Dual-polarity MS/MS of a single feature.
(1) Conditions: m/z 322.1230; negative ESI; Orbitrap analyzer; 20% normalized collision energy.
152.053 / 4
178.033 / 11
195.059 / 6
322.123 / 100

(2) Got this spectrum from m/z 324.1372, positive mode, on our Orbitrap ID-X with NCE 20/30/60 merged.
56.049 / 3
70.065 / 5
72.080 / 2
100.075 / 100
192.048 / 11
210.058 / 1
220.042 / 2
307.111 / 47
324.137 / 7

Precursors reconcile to 323.1303 from 322.1230 as [M-H]-, 323.1299 from 324.1372 as [M+H]+.
{"formula": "C15H21N3O3S", "fragments": "from the [M+H]+ precursor, 307.111 C15H19N2O3S+, 192.048 C10H10NOS+, 100.075 C5H10NO+, 70.065 C4H8N+, 56.049 C3H6N+", "smiles": "NC(=O)c1c(NC(=O)CN2CCOCC2)sc2c1CCCC2"}
